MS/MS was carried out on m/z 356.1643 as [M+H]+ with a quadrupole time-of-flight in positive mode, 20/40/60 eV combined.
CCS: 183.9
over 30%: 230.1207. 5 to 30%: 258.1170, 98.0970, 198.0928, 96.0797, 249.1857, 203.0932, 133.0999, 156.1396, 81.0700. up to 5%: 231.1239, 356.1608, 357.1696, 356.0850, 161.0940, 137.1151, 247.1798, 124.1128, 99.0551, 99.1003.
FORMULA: C16H25N3O4S
PRECURSOR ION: C16H26N3O4S+
SMILES: C(SC(C)C(=O)Nc1cc(C)on1)C(=O)N1CCC(C)C(OC)C1
